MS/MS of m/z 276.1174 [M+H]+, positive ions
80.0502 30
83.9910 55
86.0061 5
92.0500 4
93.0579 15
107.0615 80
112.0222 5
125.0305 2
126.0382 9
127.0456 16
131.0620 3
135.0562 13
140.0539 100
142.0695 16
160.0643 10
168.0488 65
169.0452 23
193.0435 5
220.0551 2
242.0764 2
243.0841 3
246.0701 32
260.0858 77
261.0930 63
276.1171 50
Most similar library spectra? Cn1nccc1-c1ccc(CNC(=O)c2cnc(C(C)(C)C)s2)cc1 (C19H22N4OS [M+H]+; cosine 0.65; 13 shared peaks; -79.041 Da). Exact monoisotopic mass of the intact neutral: 275.1092. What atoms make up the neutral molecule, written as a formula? C14H17N3OS. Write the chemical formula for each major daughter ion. 261.0930 C13H15N3OS+; 260.0858 C13H14N3OS+; 168.0488 C8H10NOS+; 140.0539 C7H10NS+; 107.0615 C6H7N2+. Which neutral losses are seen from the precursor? CH3 (a methyl radical) to 261.0930. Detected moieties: amide; pyridine; thiazole. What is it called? 2-tert-butyl-N-[(pyridin-4-yl)methyl]-1,3-thiazole-5-carboxamide. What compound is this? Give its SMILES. CC(C)(C)c1ncc(C(=O)NCc2ccncc2)s1. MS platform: Bruker timsTOF Pro 2. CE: 40 eV. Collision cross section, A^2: 176.4.
